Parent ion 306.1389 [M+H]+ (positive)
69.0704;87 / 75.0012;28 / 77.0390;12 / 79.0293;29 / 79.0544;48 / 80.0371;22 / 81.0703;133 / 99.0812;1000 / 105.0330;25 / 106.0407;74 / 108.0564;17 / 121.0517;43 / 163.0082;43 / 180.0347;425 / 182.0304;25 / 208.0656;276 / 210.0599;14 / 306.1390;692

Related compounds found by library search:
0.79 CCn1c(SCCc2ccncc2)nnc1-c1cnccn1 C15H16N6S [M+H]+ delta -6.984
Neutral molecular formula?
C14H19N5OS
Assign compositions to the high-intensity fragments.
208.0656 C8H10N5S+; 180.0347 C6H6N5S+; 163.0082 C6H3N4S+; 99.0812 C6H11O+; 81.0703 C6H9+; 79.0544 C6H7+; 69.0704 C5H9+
How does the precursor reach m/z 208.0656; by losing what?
C6H10O
Annotated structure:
CCn1c(SCC2CCOCC2)nnc1-c1cnccn1
Which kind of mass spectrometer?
Bruker timsTOF Pro 2
CE:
stepped 20/40/60 eV
CCS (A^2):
169.1
